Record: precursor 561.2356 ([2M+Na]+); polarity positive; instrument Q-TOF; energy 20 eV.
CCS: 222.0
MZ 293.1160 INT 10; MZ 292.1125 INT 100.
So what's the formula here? C14H17F2NO2
